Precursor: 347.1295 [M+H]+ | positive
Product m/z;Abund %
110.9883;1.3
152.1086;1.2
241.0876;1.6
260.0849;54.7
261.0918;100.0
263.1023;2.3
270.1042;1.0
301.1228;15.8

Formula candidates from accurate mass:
C19H19FO5 (+1.7 ppm), C11H24ClFN4O3S (-5.6 ppm), C10H16F2N10S (-7.5 ppm); 87 CHNOPSFCl formulas within 10 ppm
From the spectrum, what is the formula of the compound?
C19H19FO5
Assign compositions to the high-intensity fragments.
301.1228 C18H18FO3+, 261.0918 C15H14FO3+, 260.0849 C15H13FO3+
Count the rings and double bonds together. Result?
10
Best-matching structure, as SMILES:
COc1cc(-c2cc3c(cc2OC(C)(C)C(=O)O)OCC3)ccc1F
Which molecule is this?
2-{[5-(4-fluoro-3-methoxyphenyl)-2,3-dihydro-1-benzofuran-6-yl]oxy}-2-methylpropanoic acid
Instrument:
Bruker timsTOF Pro 2
Energy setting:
20 eV
CCS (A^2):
183.5
